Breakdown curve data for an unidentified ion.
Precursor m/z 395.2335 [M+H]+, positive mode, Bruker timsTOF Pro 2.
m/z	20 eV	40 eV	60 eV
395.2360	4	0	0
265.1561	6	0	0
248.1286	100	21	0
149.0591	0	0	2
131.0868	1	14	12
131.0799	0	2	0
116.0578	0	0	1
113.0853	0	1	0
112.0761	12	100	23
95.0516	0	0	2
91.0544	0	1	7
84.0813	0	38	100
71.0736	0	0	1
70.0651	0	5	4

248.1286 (C14H18NO3+) is most intense at low collision energy but is overtaken by 84.0813 (C5H10N+) at high collision energy.
- Assigned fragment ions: 248.1286 C14H18NO3+; 131.0868 C10H11+; 112.0761 C6H10NO+; 84.0813 C5H10N+
- So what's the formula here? C24H30N2O3
- Annotated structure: COc1cc(CNC2CCCc3ccccc32)ccc1OCC(=O)N1CCCC1
